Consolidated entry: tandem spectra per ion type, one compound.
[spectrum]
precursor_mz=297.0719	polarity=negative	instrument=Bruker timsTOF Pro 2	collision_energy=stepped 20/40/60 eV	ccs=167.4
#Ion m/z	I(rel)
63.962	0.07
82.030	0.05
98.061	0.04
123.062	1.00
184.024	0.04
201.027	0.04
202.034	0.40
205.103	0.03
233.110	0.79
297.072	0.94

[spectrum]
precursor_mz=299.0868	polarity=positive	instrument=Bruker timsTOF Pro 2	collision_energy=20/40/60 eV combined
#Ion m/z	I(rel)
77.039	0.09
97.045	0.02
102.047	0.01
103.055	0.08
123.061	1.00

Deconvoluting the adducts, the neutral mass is 298.0792 from 297.0719 as [M-H]-, 298.0795 from 299.0868 as [M+H]+.
{"formula": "C13H15FN2O3S", "fragments": "from the [M-H]- precursor, 202.034 C8H9FNO2S-, 201.027 C8H8FNO2S-, 123.062 C8H8F-, 82.030 C4H4NO-, 63.962 O2S-", "name": "N-[(4-fluoro-3-methylphenyl)methyl]-1-(4-methyl-1,2-oxazol-3-yl)methanesulfonamide", "smiles": "Cc1cc(CNS(=O)(=O)Cc2nocc2C)ccc1F"}
